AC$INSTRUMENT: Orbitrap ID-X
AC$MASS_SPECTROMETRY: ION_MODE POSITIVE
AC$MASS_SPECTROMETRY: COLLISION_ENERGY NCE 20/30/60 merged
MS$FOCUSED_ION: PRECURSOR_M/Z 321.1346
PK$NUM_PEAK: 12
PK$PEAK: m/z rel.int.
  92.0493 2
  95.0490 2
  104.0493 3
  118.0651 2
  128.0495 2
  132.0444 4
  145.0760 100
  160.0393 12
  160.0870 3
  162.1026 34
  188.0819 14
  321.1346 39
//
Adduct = [M+H]+
Neutral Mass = 320.1273
Precursor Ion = C18H17N4O2+
Fragments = 188.0819 C10H10N3O+; 162.1026 C9H12N3+; 160.0393 C9H6NO2+; 145.0760 C9H9N2+; 132.0444 C8H6NO+
Formula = C18H16N4O2
Rdbe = 13
Groups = amide; benzene ring; imidazole
Smiles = c1(CC(=O)NCc2nc3ccccc3n2C)noc2ccccc12
